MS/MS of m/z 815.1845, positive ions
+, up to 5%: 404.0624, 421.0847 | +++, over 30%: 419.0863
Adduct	[2M+Na]+
Formula	C21H20N2O2S2
Precursor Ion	C42H40N4NaO4S4+
Instrument	Bruker timsTOF Pro 2
Collision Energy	20/40/60 eV combined
Ccs	273.9
